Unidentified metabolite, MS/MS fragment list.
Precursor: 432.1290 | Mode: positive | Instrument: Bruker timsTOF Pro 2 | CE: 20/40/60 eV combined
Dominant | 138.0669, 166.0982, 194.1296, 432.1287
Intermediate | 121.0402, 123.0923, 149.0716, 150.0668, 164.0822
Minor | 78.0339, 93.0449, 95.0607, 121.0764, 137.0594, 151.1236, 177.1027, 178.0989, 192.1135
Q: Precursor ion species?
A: [M+H]+
Q: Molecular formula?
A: C21H26BrN3O2
Q: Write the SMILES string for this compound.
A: CCN(CC)c1ccc(C(=O)NC2(c3cccc(Br)c3)CCOCC2)cn1
Q: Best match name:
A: N-[4-(3-bromophenyl)oxan-4-yl]-6-(diethylamino)pyridine-3-carboxamide
